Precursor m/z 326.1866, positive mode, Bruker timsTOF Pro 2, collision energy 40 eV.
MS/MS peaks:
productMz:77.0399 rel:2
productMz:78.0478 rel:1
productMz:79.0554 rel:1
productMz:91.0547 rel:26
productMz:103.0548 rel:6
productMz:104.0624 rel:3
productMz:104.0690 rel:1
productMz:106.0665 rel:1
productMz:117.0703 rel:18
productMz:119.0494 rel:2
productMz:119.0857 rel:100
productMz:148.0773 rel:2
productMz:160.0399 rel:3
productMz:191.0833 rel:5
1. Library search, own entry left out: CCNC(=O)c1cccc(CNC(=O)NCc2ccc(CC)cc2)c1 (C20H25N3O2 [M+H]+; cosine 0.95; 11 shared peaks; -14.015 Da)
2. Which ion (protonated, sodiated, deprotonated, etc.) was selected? [M+H]+
3. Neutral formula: C19H23N3O2
4. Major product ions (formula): 119.0857 C9H11+; 117.0703 C9H9+; 91.0547 C7H7+
5. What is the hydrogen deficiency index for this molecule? 10
6. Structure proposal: CCc1ccc(CNC(=O)NCc2cccc(C(=O)NC)c2)cc1
